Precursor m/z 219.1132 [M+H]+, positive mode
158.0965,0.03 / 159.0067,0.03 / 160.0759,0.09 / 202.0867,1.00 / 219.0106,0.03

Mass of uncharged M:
218.1055
What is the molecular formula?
C12H14N2O2
For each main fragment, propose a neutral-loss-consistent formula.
202.0867 C12H12NO2+; 160.0759 C10H10NO+; 158.0965 C11H12N+
Which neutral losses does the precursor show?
H3N (ammonia) to 202.0867
Note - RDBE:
7
Which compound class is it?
Organoheterocyclic compounds > Indoles and derivatives > Indolyl carboxylic acids and derivatives
Does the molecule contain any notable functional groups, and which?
carboxylic acid; primary amine; benzene ring; indole
Q: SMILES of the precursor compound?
Cn1cc(CC(N)C(=O)O)c2ccccc21
Name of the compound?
1-Methyl-L-tryptophan
Organisms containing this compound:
Aspergillus fumigatus
Instrument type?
Orbitrap ID-X
Collision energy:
NCE 15%
